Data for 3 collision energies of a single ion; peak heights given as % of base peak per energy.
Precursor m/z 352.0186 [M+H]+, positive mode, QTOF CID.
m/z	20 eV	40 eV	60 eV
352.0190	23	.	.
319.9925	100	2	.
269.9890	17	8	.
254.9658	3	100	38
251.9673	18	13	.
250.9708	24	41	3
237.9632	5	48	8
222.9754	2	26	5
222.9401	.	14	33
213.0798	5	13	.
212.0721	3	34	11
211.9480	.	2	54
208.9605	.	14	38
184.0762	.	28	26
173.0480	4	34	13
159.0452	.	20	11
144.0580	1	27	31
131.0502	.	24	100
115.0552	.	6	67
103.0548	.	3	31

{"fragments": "319.9925 C14H11BrNO3+, 254.9658 C10H8BrO3+, 251.9673 C10H7BrNO2+, 250.9708 C11H8BrO2+, 237.9632 C10H7BrO2+, 222.9754 C10H8BrO+, 222.9401 C9H4BrO2+, 213.0798 C13H11NO2+", "formula": "C15H14BrNO4", "smiles": "C=CCc1c(C(=O)OC)ccc(Br)c1OCc1ccon1"}
